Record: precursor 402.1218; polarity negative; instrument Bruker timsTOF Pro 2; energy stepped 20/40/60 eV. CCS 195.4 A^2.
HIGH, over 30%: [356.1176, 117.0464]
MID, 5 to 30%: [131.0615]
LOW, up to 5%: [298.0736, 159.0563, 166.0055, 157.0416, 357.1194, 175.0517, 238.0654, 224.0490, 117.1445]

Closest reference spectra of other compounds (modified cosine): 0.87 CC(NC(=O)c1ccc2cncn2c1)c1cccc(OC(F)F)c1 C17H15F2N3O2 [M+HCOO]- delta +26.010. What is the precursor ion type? [M+HCOO]-. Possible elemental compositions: C16H24Cl2F3N (-0.5 ppm), C10H21F5N3O3P (-1.3 ppm), C14H20ClF4N3O (+1.4 ppm), C19H20ClN3O2 (-2.3 ppm), C12H22F3N5S2 (-9.2 ppm); 71 CHNOPSFCl formulas within 10 ppm. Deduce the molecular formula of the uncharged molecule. C19H20ClN3O2. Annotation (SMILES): O=C(Cn1cnc2ccccc21)N(CCCO)Cc1cccc(Cl)c1.
